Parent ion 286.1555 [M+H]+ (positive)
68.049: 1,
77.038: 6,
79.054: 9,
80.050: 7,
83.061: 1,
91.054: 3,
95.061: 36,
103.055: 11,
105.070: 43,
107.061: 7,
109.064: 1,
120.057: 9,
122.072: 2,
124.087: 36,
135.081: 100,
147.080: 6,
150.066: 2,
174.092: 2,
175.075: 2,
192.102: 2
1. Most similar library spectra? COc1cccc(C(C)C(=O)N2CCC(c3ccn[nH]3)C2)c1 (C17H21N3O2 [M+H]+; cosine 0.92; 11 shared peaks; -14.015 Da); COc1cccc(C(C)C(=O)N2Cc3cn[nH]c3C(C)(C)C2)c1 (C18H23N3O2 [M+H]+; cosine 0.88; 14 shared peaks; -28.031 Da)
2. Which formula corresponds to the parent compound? C16H19N3O2
3. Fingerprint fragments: 91.054 = benzyl/tropylium; 77.038 = phenyl
4. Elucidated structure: COc1cccc(C(C)C(=O)N2CCc3[nH]ncc3C2)c1
5. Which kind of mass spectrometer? Bruker timsTOF Pro 2
6. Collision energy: 40 eV
7. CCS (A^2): 168.1
